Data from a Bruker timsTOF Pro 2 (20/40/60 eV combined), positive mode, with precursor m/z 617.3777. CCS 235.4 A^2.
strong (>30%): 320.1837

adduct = [2M+Na]+
neutral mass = 297.1940
formula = C16H27NO4
fragments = 320.1837 C16H27NNaO4+
